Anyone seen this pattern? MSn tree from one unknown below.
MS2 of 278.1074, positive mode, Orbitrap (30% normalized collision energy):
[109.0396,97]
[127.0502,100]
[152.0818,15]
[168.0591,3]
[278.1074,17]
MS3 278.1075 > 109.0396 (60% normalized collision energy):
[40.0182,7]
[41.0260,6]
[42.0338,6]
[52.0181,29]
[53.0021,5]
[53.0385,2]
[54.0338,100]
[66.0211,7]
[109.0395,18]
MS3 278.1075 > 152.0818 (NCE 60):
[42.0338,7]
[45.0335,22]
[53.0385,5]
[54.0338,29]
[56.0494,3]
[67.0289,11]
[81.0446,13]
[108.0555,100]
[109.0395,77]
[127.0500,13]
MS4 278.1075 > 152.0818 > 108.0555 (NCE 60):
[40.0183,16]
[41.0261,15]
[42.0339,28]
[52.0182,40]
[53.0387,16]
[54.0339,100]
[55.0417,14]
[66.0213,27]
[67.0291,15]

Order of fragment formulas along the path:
C12H16N5OS+ -(C7H11N3S)-> C5H5N2O+
C12H16N5OS+ -(C5H6N2S)-> C7H10N3O+ -(C2H4O)-> C5H6N3+
The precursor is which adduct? [M+H]+. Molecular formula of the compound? C12H15N5OS. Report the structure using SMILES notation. Cn1ccc(C(=O)N2CCN(c3nccs3)CC2)n1.
